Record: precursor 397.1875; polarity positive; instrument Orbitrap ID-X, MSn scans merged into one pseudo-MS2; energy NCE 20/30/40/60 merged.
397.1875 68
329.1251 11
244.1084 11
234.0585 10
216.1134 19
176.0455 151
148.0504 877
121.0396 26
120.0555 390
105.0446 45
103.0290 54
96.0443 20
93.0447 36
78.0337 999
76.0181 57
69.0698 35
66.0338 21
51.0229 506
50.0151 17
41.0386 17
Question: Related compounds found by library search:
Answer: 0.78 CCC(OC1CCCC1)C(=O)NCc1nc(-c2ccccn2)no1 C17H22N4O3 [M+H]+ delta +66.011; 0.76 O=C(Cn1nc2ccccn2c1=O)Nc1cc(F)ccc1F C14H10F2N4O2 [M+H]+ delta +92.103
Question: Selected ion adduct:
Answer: [M+H]+
Question: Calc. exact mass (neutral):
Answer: 396.1798
Question: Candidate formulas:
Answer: C21H30ClFN2S (0.0 ppm), C21H24N4O4 (+1.2 ppm), C14H21F5N8 (-1.8 ppm), C16H25ClN8O2 (+3.3 ppm), C17H32O8S (-4.0 ppm); 50 CHNOPSFCl formulas within 5 ppm
Question: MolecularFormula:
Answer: C21H24N4O4
Question: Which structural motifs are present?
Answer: amide, methoxy, benzene ring, pyridine, imidazole
Question: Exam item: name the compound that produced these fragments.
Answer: 2-{3-CYCLOPENTYL-2-OXO-1H,2H,3H-IMIDAZO[4,5-B]PYRIDIN-1-YL}-N-(2,5-DIMETHOXYPHENYL)ACETAMIDE
Question: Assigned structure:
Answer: COc1ccc(OC)c(NC(=O)Cn2c(=O)n(C3CCCC3)c3ncccc32)c1
